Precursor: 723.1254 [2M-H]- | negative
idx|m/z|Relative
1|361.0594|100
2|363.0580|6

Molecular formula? C13H13F3N4O3S
Instrument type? Bruker timsTOF Pro 2
CE: 20 eV
Collision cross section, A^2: 239.5
